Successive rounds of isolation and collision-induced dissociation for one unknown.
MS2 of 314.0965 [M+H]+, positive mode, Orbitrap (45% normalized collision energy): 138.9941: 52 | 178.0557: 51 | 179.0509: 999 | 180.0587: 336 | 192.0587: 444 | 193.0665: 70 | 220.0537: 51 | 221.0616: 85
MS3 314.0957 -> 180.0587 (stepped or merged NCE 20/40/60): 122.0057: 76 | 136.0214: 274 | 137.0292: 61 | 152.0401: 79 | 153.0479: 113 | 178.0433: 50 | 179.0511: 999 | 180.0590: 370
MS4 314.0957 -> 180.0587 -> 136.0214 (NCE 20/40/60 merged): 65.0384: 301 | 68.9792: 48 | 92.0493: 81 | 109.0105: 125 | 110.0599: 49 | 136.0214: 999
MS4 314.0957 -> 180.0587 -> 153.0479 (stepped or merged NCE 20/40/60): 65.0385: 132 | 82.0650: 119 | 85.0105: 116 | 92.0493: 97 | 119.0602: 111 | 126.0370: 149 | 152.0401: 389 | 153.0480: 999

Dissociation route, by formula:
C16H16N3O2S+ -(C8H6O2)-> C8H10N3S+ -(CH4N2)-> C7H6NS+
C16H16N3O2S+ -(C8H6O2)-> C8H10N3S+ -(CHN)-> C7H9N2S+
FORMULA: C16H15N3O2S
SMILES: Cc1cc(C)c2sc(NC(=O)COc3ccccc3)nc2n1
